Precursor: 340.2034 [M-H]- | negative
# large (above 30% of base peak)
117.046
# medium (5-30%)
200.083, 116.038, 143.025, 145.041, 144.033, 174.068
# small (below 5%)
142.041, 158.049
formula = C20H27N3O2
name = N-{3-ethoxyspiro[3.5]nonan-1-yl}-N-methyl-1H-pyrrolo[3,2-b]pyridine-3-carboxamide
smiles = CCOC1CC(N(C)C(=O)c2c[nH]c3cccnc23)C12CCCCC2
instrument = Bruker timsTOF Pro 2
collision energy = 60 eV
ccs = 187.3
